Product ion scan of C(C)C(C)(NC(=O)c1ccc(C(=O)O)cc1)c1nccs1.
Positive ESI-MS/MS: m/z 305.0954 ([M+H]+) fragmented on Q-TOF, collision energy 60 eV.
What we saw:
125.0299 (100, C6H7NS+), 98.0067 (96), 99.0145 (81), 140.0534 (63, C7H10NS+), 124.0224 (45, C6H6NS+), 112.0222 (23, C5H6NS+), 86.0069 (16, C3H4NS+), 121.0299 (7, C7H5O2+), 149.0236 (7, C8H5O3+), 106.0657 (5, C7H8N+), 80.0511 (5, C5H6N+), 77.0401 (5, C6H5+), 123.0148 (4, C6H5NS+), 107.0737 (3), 93.0342 (3, C6H5O+), 110.0075 (2, C5H4NS+), 97.0113 (2, C5H5S+)
